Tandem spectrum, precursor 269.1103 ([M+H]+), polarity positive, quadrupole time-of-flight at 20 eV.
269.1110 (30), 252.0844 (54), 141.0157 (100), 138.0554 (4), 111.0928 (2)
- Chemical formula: C13H14F2N2O2
- Identify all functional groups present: amide, benzene ring, pyrrolidine, aryl fluoride
- Structure, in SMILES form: CC1CN(C(=O)c2ccc(F)cc2F)CC1C(N)=O
- Record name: (3S,4S)-1-(2,4-difluorobenzoyl)-4-methylpyrrolidine-3-carboxamide
